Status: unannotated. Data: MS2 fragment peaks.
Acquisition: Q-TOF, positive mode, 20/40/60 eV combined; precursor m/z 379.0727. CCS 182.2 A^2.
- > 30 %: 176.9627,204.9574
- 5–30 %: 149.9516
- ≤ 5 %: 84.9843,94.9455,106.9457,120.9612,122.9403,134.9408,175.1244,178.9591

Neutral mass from [M+H]+: 379.0727 - 1.0073 = 378.0654 Da.
There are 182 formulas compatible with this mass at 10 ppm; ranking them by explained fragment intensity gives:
C14H19ClN2O6S +0.5 ppm, 100%
C16H16ClN4O3P +1.5 ppm, 100%
C14H17Cl2FN4O3 -2.0 ppm, 100%
C17H16Cl2N4O2 +1.0 ppm, 99%
Candidate C17H16Cl2N4O2 preferred (+1.0 ppm, RDBE 11); candidates such as C14H19ClN2O6S achieve the same coverage only with more heteroatom kinds.
Interpreting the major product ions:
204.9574 C6H3Cl2N2O2+, loss of C11H14N2
176.9627 C5H3Cl2N2O+, loss of C12H14N2O
The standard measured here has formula C17H16Cl2N4O2 and structure Cc1cc(C)cc(N(CCC#N)C(=O)Cn2ncc(Cl)c(Cl)c2=O)c1.
